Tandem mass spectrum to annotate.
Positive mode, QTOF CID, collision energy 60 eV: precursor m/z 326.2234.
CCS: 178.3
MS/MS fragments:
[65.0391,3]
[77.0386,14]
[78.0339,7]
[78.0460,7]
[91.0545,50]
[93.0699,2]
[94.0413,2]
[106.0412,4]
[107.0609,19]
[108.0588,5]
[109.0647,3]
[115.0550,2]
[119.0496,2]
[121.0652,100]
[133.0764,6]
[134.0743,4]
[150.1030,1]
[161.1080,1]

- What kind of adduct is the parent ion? [M+H]+
- What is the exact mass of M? 325.2154
- PRECURSOR_FORMULA: C20H28N3O+
- What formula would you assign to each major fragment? 121.0652 C8H9O+, 107.0609 C6H7N2+, 91.0545 C7H7+
- Neutral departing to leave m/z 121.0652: C12H19N3
- Substructure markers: 91.0545 = benzyl/tropylium; 77.0386 = phenyl
- Molecular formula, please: C20H27N3O
- Annotated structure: C1(NC(CC)c2cccc(OC)c2)CCN(c2ccccn2)CC1
